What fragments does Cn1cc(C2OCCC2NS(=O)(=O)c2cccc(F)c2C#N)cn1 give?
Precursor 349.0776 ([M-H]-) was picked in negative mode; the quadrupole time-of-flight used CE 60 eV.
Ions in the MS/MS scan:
LARGE: [115.030	120.025	135.036]
MEDIUM: [81.046	100.019	114.021	116.014	136.020]
Ion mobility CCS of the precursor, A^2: 245.2
